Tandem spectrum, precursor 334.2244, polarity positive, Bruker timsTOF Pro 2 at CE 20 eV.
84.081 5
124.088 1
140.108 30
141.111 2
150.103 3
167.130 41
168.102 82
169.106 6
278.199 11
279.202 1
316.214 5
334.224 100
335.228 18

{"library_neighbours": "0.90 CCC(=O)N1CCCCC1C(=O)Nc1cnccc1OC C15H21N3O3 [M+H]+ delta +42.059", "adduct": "[M+H]+", "neutral_mass": "333.2165", "formula": "C17H27N5O2", "fragments": "316.214 C17H26N5O+, 278.199 C14H24N5O+, 168.102 C9H14NO2+, 167.130 C8H15N4+, 140.108 C8H14NO+", "neutral_losses": "H2O (water) to 316.214", "diagnostic_ions": "84.081 = tetrahydropyridinium (piperidine type)", "smiles": "CCC(=O)N1CCCCC1C(=O)NC(C)c1nnc2n1CCCC2"}
